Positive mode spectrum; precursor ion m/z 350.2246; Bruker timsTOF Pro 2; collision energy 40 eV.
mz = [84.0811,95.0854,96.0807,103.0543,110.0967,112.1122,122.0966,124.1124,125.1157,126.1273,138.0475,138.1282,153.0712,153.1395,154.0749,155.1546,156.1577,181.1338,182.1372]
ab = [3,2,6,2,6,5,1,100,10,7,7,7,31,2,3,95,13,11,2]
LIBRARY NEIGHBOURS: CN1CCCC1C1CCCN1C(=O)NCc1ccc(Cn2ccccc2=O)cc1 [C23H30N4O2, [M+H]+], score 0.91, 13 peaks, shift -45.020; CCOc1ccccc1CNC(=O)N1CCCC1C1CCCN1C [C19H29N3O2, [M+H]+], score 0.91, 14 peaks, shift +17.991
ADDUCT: [M+H]+
CANDIDATE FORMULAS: C19H28FN3O2 (+2.2 ppm), C18H33ClFNO2 (-3.0 ppm), C17H36NO2PS (-8.9 ppm); 23 CHNOPSFCl formulas within 10 ppm
FORMULA: C19H28FN3O2
FRAGMENTS: 155.1546 C9H19N2+, 153.0712 C9H10FO+, 124.1124 C8H14N+
SMILES: COc1ccc(F)cc1C(C)NC(=O)N1CCCC1C1CCCN1C
